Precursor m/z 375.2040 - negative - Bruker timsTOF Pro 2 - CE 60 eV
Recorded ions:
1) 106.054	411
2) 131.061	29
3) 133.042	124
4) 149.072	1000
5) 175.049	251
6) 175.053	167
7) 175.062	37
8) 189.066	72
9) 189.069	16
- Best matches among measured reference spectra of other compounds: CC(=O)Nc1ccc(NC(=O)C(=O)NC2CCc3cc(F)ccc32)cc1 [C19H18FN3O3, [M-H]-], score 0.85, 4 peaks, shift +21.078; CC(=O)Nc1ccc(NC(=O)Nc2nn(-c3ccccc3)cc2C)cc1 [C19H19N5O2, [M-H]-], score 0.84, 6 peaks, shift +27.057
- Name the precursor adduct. [M-H]-
- MolecularFormula: C19H28N4O4
- Can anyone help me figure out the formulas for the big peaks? 189.066 C10H9N2O2-; 149.072 C8H9N2O-; 133.042 C7H5N2O-; 106.054 C6H6N2-
- Please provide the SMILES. CCN(CC(=O)Nc1ccc(NC(C)=O)cc1)CC(=O)N1CCOC(C)C1
- What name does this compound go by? N-(4-acetamidophenyl)-2-{ethyl[2-(2-methylmorpholin-4-yl)-2-oxoethyl]amino}acetamide
